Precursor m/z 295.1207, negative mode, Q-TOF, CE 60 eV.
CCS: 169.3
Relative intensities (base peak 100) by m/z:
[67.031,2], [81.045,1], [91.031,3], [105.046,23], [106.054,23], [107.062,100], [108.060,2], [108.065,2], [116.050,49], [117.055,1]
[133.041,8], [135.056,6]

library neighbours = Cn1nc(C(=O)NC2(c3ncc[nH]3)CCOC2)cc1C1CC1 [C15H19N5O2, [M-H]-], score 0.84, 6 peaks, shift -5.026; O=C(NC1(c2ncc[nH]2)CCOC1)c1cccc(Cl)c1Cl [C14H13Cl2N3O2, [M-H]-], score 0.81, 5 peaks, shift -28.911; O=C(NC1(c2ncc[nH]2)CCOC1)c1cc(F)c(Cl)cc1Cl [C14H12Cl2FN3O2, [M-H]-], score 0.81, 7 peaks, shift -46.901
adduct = [M-H]-
neutral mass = 296.1273
formula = C16H16N4O2
fragments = 135.056 C7H7N2O-; 133.041 C7H5N2O-; 116.050 C8H6N-; 107.062 C6H7N2-; 106.054 C6H6N2-; 105.046 C6H5N2-
rdbe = 11
groups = amide; nitrile; benzene ring; imidazole
smiles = Cc1cc(C#N)ccc1C(=O)NC1(c2ncc[nH]2)CCOC1
